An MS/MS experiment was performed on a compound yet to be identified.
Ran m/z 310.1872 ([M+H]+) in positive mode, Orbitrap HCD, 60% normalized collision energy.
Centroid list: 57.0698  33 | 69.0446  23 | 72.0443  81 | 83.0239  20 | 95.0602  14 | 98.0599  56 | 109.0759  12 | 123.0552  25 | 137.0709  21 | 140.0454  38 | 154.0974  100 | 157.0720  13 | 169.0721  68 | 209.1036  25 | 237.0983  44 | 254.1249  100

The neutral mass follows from [M+H]+ as 310.1872 - 1.0073 = 309.1799 Da.
My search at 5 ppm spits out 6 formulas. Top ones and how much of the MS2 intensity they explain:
C12H25F2N5S +0.2 ppm, 34%
C14H23N5O3 -0.5 ppm, 100%
C14H31NO2S2 +1.0 ppm, 52%
C9H24ClN9O +2.2 ppm, 70%
C11H24FN5O4 -4.2 ppm, 29%
Looks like C14H23N5O3 is the answer: fragments fit, -0.5 ppm, RDBE 6.
Explaining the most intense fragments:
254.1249 C10H16N5O3+, loss of butene (C4H8)
237.0983 C10H13N4O3+, loss of C4H11N
169.0721 C6H9N4O2+, loss of C8H15NO
140.0454 C5H6N3O2+, loss of C9H18N2O
98.0599 C5H8NO+, loss of C9H16N4O2
72.0443 C3H6NO+, loss of C11H18N4O2
57.0698 C4H9+, loss of C10H15N5O3; butyl cation
Matched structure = N-tert-butyl-1-(4,6-dimethoxy-1,3,5-triazin-2-yl)pyrrolidine-3-carboxamide, C14H23N5O3, COc1nc(OC)nc(N2CCC(C(=O)NC(C)(C)C)C2)n1
